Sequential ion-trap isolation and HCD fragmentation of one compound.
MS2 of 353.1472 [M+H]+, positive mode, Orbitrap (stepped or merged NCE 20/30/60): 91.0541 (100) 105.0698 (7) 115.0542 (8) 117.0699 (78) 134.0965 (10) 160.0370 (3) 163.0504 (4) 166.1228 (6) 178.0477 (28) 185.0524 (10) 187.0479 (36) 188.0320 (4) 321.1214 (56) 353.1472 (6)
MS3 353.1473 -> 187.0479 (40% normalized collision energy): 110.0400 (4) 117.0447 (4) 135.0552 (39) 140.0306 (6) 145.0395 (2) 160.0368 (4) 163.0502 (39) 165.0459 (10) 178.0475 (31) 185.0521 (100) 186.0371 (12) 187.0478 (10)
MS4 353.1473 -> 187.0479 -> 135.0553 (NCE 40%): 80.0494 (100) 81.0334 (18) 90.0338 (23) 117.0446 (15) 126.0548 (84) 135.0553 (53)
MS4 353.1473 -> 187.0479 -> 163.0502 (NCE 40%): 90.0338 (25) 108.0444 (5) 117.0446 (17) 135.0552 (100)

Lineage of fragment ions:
C18H20F3N2O2+ -(C10H14O2)-> C8H6F3N2+
1. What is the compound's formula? C18H19F3N2O2
2. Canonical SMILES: COCC(Cc1ccccc1)NC(=O)Cc1cccc(C(F)(F)F)n1
